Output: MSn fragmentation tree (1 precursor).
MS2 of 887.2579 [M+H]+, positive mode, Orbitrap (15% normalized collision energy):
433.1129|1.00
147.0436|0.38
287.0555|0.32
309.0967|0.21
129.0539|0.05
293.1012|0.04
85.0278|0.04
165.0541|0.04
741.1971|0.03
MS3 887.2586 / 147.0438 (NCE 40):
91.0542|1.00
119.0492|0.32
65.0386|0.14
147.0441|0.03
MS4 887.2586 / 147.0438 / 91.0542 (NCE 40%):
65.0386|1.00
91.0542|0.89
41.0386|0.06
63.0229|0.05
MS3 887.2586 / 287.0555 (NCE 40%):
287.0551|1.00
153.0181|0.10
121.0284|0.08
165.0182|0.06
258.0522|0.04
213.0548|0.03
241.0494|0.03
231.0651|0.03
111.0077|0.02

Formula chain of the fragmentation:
C42H47O21+, minus C33H40O19 gives C9H7O2+, minus C2O2 gives C7H7+
Composition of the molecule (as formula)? C42H46O21. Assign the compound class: Flavonoids / Flavonoid glycosides. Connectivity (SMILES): CC1OC(OCC2OC(Oc3c(-c4ccc(O)cc4)oc4cc(OC5OC(C)C(O)C(O)C5O)cc(O)c4c3=O)C(O)C(O)C2OC(=O)C=Cc2ccc(O)cc2)C(O)C(O)C1O. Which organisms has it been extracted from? Eustoma exaltatum.
